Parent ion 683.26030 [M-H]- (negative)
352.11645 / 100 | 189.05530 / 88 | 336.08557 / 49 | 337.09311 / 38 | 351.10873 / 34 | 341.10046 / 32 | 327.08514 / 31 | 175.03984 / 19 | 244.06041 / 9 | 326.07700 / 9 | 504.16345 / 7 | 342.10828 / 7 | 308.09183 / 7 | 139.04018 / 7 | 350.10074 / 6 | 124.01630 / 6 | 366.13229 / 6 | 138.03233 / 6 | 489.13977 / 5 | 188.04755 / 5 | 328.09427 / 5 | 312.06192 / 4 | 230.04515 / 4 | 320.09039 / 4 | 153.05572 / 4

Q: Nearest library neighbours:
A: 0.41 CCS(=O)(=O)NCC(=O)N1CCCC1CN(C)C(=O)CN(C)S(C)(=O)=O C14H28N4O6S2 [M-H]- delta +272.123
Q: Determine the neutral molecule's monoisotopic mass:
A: 684.2683
Q: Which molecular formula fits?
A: C38H40N2O10
Q: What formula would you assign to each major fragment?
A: 328.09427 C18H16O6-, 308.09183 C18H14NO4-, 189.05530 C11H9O3-, 188.04755 C11H8O3-, 175.03984 C10H7O3-, 153.05572 C8H9O3-, 139.04018 C7H7O3-, 138.03233 C7H6O3-
Q: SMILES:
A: COc1cc(C2c3c(cc(OC)c(O)c3OC)C=C(C(=O)NCCc3ccc(O)cc3)C2C(=O)NCCc2ccc(O)cc2)cc(OC)c1O
Q: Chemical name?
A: C38H40N2O10
Q: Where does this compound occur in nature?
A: Monascus pilosus, Litsea hypophaea
Q: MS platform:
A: Orbitrap ID-X
Q: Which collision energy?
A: 45% (normalized)
